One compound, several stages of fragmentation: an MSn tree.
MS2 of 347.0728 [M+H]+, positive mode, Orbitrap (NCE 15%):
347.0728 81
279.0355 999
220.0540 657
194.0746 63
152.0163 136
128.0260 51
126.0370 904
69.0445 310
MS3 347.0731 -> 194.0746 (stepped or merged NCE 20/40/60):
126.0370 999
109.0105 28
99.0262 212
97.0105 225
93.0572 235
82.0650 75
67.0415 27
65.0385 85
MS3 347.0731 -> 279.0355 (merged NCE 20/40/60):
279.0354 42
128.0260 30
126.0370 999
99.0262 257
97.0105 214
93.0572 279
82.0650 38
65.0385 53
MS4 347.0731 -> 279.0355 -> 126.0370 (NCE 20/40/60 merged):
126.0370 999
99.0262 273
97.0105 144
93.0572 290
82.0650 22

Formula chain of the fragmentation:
C16H16ClN4OS+ -(C7H4ClNO)-> C9H12N3S+
C16H16ClN4OS+ -(C3H4N2)-> C13H12ClN2OS+ -(C7H4ClNO)-> C6H8NS+
Question: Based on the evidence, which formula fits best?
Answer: C16H15ClN4OS
Question: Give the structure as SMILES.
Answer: Clc1ccccc1NC(=O)NCC(c1ccsc1)n1cccn1
